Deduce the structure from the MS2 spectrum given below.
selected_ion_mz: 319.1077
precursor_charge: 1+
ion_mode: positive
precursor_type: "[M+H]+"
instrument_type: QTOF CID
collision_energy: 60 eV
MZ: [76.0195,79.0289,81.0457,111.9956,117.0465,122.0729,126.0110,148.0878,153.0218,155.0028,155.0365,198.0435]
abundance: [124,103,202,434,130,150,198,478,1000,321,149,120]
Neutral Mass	318.0996
Precursor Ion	C14H16ClN6O+
Fragments	155.0028 C6H4ClN2O+; 153.0218 C7H6ClN2+; 148.0878 C8H10N3+; 111.9956 C5H3ClN+; 81.0457 C4H5N2+
Formula	C14H15ClN6O
Rdbe	10
Groups	amide, aniline nitrogen, pyridine, piperazine, aryl chloride
Smiles	c1nccnc1N1CCN(c2ncc(C(N)=O)cc2Cl)CC1
